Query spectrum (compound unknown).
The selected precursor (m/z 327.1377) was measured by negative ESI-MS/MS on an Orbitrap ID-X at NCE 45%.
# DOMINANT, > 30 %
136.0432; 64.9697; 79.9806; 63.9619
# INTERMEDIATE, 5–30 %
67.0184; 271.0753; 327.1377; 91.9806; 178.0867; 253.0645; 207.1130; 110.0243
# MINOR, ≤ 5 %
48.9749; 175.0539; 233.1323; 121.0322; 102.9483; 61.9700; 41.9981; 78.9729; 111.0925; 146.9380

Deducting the [M-H]- adduct from the precursor gives 327.1377 + 1.0073 = 328.1450 Da.
Formula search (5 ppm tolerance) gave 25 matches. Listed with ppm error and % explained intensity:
C10H25ClN6O2S +0.5 ppm, 91%
C9H25N6O3PS +1.0 ppm, 94%
C15H24N2O4S -2.1 ppm, 99%
C13H18F2N6O2 -2.9 ppm, 50%
Highest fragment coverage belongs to C15H24N2O4S, which deviates by -2.1 ppm and has RDBE 5.
Diagnostic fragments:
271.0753 C11H15N2O4S-, loss of butene (C4H8)
253.0645 C11H13N2O3S-, loss of C4H10O
178.0867 C10H12NO2-, loss of C5H11NO2S
136.0432 C4H10NO2S-, loss of C11H13NO2
91.9806 CH2NO2S-, loss of C14H21NO2
79.9806 H2NO2S-, loss of C15H21NO2
67.0184 C4H3O-, loss of C11H20N2O3S
64.9697 HO2S-, loss of C15H22N2O2
63.9619 O2S-, loss of C15H23N2O2
In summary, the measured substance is CCCCS(=O)(=O)NCC1CCN(C(=O)c2ccoc2)CC1, of composition C15H24N2O4S.
